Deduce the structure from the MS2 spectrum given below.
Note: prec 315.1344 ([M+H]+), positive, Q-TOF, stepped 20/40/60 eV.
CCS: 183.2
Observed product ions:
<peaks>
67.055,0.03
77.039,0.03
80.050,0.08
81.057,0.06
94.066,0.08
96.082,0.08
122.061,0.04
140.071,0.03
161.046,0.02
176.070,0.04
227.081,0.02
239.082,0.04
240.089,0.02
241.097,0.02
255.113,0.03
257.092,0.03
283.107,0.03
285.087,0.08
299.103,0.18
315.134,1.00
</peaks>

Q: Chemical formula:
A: C17H18N2O4
Q: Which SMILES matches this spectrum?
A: COc1ccc(C=Cc2ncc(C(=O)O)c(C(C)C)n2)cc1O
